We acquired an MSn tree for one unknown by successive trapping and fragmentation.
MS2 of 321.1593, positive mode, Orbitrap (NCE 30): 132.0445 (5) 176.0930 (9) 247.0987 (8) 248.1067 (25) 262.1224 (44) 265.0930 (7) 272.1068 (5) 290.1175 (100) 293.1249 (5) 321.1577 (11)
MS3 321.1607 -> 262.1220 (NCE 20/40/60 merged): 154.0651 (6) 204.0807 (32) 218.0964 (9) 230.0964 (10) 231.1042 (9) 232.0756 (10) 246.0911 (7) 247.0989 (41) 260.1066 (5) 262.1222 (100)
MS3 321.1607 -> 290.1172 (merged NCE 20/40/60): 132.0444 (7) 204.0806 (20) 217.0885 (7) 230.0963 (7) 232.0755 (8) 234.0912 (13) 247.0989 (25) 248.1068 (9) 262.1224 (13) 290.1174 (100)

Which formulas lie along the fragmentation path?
C20H21N2O2+ -(C2H5NO)-> C18H16NO+
C20H21N2O2+ -(CH5N)-> C19H16NO2+
adduct: [M+H]+
formula: C20H20N2O2
smiles: COc1cccc(-c2[nH]c3ccccc3c2C2CCC(=O)N2C)c1
